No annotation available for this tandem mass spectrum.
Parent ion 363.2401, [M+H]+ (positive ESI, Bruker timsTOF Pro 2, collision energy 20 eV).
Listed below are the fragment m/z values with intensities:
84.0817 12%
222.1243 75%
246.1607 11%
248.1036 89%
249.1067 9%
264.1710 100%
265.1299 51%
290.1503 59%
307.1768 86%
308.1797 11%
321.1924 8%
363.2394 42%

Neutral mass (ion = [M+H]+): 363.2401 - 1.0073 = 362.2328 Da.
Accurate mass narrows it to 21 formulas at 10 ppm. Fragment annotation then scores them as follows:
C12H30N10OS +1.0 ppm, 92%
C19H30N4O3 +2.9 ppm, 94%
C17H32F2N4S +3.4 ppm, 57%
C14H31ClN8O +5.2 ppm, 34%
Formula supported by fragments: C19H30N4O3, +2.9 ppm, RDBE 7.
Fragment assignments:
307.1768 C15H23N4O3+, loss of butene (C4H8)
290.1503 C15H20N3O3+, loss of C4H11N
264.1710 C14H22N3O2+, loss of C5H9NO
248.1036 C12H14N3O3+, loss of C7H17N
222.1243 C11H16N3O2+, loss of C8H15NO
Cleavage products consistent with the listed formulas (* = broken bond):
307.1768 *NC(=O)N1CCC(NC(=O)c2cccc(OC(C)C)n2)CC1
290.1503 *C(=O)N1CCC(NC(=O)c2cccc(OC(C)C)n2)CC1
264.1710 *N1CCC(NC(=O)c2cccc(OC(C)C)n2)CC1
248.1036 *Oc1cccc(C(=O)NC2CCN(C(*)=O)CC2)n1
In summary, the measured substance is CC(C)Oc1cccc(C(=O)NC2CCN(C(=O)NC(C)(C)C)CC2)n1, of composition C19H30N4O3.
